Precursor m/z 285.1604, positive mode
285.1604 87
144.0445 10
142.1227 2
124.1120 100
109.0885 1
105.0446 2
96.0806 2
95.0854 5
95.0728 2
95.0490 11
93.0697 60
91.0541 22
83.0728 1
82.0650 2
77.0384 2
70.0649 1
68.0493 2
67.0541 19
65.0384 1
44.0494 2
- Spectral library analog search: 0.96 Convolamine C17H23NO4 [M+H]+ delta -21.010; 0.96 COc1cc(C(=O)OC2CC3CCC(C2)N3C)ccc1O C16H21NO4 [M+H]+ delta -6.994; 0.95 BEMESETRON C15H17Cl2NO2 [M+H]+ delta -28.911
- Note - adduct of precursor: [M+H]+
- Formulas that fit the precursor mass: C11H26Cl2N4 (-1.2 ppm), C9H22ClFN6O (+1.3 ppm), C17H20N2O2 (+2.3 ppm), C15H25O3P (-3.5 ppm), C14H24ClF3 (+4.4 ppm); 13 CHNOPSFCl formulas within 5 ppm
- Formula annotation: C17H20N2O2
- Which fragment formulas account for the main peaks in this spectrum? 124.1120 C8H14N+; 93.0697 C7H9+; 91.0541 C7H7+
- Assign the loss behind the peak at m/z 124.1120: C9H7NO2
- Chemical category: Indoles and derivatives / Indolecarboxylic acids and derivatives
- SMILES: CN1C2CCC1CC(OC(=O)c1c[nH]c3ccccc13)C2
- What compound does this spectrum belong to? tropisetron
- Instrument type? Orbitrap ID-X
- Collision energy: stepped or merged NCE 20/45/60
